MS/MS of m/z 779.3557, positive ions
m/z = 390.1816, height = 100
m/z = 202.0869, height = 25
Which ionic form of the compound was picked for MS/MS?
[2M+H]+
Monoisotopic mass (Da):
389.1739
Molecular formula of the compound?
C23H23N3O3
What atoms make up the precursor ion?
C46H47N6O6+
Exercise: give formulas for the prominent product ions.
390.1816 C23H24N3O3+, 202.0869 C12H12NO2+
Name:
1'-{4-[(2-oxopyrrolidin-1-yl)methyl]benzoyl}-1,2-dihydrospiro[indole-3,3'-pyrrolidin]-2-one
Structure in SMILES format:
O=C1CCCN1Cc1ccc(C(=O)N2CCC3(C2)C(=O)Nc2ccccc23)cc1
Which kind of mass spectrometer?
Bruker timsTOF Pro 2
Which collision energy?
40 eV
CCS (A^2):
280.6
